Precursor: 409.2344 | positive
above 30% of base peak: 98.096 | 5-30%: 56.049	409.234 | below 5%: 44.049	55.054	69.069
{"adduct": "[M+H]+", "neutral_mass": "408.2274", "candidate_formulas": "C22H28N6O2 (-0.6 ppm), C14H32N8O4S (+1.0 ppm), C11H30F2N8O6 (+3.6 ppm), C20H33N4O3P (-4.7 ppm); 39 CHNOPSFCl formulas within 5 ppm", "formula": "C22H28N6O2", "rdbe": "12", "smiles": "CC(=O)N1CCC(c2nc(-c3ccc4c(c3)ncn4CCN3CCCC3)no2)CC1", "name": "1-[4-(3-{1-[2-(PYRROLIDIN-1-YL)ETHYL]-1H-1,3-BENZODIAZOL-5-YL}-1,2,4-OXADIAZOL-5-YL)PIPERIDIN-1-YL]ETHAN-1-ONE", "instrument": "Orbitrap ID-X", "collision_energy": "merged NCE 20/30/60"}
